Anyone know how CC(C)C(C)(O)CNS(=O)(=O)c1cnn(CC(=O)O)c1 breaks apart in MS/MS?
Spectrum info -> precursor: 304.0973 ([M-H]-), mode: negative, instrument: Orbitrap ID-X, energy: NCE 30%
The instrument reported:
{160.0180, 1000} {260.1067, 626} {145.0071, 441} {81.0453, 141} {178.0536, 66} {91.9808, 54} {77.9650, 50} {64.9697, 48} {167.1191, 23}
